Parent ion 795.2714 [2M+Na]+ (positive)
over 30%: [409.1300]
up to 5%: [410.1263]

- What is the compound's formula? C19H22N4O3S
- MS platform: Bruker timsTOF Pro 2
- Which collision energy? 40 eV
- CCS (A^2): 270.6
